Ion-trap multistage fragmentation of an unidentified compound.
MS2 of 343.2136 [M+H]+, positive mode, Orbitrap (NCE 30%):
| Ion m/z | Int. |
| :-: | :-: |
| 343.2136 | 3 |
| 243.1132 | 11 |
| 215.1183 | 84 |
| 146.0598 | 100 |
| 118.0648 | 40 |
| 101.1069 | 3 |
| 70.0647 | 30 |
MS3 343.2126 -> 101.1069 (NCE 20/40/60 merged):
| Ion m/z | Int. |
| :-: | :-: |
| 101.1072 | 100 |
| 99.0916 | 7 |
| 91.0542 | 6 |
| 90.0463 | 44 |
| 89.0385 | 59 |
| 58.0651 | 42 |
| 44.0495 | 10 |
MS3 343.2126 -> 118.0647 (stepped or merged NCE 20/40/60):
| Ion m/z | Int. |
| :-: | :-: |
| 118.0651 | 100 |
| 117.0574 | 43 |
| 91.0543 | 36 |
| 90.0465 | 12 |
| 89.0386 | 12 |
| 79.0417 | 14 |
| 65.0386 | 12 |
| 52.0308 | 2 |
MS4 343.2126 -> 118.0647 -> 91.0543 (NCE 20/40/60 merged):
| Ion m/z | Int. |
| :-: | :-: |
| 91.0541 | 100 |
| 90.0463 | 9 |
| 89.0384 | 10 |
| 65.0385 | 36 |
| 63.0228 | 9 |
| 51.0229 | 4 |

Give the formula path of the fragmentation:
C19H27N4O2+ -(C14H14N2O2)-> C5H13N2+
C19H27N4O2+ -(C11H19N3O2)-> C8H8N+ -(CHN)-> C7H7+
formula	C19H26N4O2
smiles	CN1CCN(C(=O)C2CCCN2C(=O)C2CC2c2ccncc2)CC1
name	rac-1-methyl-4-{1-[(1R,2R)-2-(pyridin-4-yl)cyclopropanecarbonyl]pyrrolidine-2-carbonyl}piperazine
